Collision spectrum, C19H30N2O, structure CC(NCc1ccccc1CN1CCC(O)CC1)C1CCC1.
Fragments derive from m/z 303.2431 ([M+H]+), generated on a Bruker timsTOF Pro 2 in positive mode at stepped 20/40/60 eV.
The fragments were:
77.0388 8 C6H5+
79.0545 8 C6H7+
91.0546 3 C7H7+
93.0702 6 C7H9+
103.0545 6 C8H7+
105.0702 91 C8H9+
120.0811 19 C8H10N+
202.1596 12 C14H20N+
204.1390 100 C13H18NO+
303.2439 41 C19H31N2O+
Ion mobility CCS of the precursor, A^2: 173.3
